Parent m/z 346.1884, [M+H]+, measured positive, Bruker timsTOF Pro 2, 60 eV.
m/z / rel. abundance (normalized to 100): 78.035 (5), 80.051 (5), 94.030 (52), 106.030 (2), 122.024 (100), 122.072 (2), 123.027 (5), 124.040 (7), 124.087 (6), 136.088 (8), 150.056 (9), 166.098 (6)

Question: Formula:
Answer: C17H23N5O3
Question: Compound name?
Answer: 2-ethoxy-N-methyl-N-{[(2S,3S)-3-(3-methyl-1H-1,2,4-triazol-5-yl)oxolan-2-yl]methyl}pyridine-3-carboxamide
Question: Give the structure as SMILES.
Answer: c1ccnc(OCC)c1C(=O)N(C)CC1OCCC1c1nc(C)n[nH]1
